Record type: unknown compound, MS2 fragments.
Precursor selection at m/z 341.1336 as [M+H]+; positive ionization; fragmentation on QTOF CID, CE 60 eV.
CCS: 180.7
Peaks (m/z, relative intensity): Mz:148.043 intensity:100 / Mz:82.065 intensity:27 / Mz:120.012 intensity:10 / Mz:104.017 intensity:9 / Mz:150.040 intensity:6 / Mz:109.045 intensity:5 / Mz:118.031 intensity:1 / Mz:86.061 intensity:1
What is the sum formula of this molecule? C16H21FN2O3S
Output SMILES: O=C(CN1CCS(=O)(=O)CC1)N1CCCC1c1ccc(F)cc1
So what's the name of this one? 4-{2-[2-(4-fluorophenyl)pyrrolidin-1-yl]-2-oxoethyl}-1lambda6-thiomorpholine-1,1-dione
